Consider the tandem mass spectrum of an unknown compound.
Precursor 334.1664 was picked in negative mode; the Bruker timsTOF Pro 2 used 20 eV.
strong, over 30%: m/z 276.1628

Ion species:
[M-H]-
Neutral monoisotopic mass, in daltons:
335.1733
What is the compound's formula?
C18H25NO5
Substructures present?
carboxylic acid; amide; benzene ring
Resolved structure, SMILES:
CCC1(NC(=O)c2cc(C)c(OCC(=O)O)c(C)c2)CCOCC1
Identify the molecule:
2-{4-[(4-ethyloxan-4-yl)carbamoyl]-2,6-dimethylphenoxy}acetic acid
